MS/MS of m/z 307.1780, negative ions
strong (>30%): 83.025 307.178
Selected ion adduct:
[M-H]-
What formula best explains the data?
C15H24N4O3
MS2 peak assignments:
83.025 C3H3N2O-
Tentative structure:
Cc1nonc1CNC(=O)N1CCCC(CC2CCOC2)C1
Putative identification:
N-[(4-methyl-1,2,5-oxadiazol-3-yl)methyl]-3-[(oxolan-3-yl)methyl]piperidine-1-carboxamide
Instrument:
Bruker timsTOF Pro 2
Which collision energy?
20 eV
Collision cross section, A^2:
175.6
